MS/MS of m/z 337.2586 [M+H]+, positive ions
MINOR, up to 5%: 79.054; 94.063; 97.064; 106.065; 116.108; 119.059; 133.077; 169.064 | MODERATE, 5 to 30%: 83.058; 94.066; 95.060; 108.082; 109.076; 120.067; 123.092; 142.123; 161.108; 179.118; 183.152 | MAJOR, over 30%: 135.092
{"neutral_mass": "336.2525", "formula": "C18H32N4O2", "smiles": "Cn1cc(C2OCCCC2CNCCN2CCOC(C)(C)C2)cn1", "name": "[2-(2,2-dimethylmorpholin-4-yl)ethyl]({[(2R,3S)-2-(1-methyl-1H-pyrazol-4-yl)oxan-3-yl]methyl})amine", "instrument": "Bruker timsTOF Pro 2", "collision_energy": "40 eV", "ccs": "186.7"}
